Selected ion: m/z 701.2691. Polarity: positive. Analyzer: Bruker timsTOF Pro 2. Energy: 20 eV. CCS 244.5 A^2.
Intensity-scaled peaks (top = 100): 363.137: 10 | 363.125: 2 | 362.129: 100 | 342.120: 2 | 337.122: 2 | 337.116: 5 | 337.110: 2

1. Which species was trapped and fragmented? [2M+Na]+
2. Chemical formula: C16H19F2N3O3
